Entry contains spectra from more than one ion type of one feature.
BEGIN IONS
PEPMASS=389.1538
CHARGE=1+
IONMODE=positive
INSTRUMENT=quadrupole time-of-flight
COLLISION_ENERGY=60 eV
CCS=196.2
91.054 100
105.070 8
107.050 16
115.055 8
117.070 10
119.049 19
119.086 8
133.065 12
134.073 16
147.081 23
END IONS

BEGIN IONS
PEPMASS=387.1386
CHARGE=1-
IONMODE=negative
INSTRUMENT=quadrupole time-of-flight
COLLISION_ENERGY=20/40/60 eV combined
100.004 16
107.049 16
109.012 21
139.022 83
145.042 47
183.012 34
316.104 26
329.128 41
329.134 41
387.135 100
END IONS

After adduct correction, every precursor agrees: 388.1465 from 389.1538 as [M+H]+, 388.1459 from 387.1386 as [M-H]-.
{"formula": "C20H24N2O4S", "fragments": "from the [M+H]+ precursor, 147.081 C10H11O+, 134.073 C9H10O+, 119.049 C8H7O+, 107.050 C7H7O+, 91.054 C7H7+", "smiles": "c1(C(CC)NC(=O)c2cc3c(s2)CCOC3)ccccc1OCC(=O)NC"}
